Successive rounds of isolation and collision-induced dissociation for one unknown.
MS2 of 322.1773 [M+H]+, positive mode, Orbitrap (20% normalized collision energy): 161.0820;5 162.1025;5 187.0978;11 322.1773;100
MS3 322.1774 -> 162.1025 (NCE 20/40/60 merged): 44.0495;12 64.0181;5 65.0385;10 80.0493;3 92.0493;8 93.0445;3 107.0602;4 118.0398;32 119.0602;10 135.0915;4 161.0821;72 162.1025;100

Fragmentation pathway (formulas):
C17H20N7+ -(C8H8N4)-> C9H12N3+
Q: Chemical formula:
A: C17H19N7
Q: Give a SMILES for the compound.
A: C1CN(c2ncnc3[nH]ccc23)CCN1c1ncnc2c1CCC2
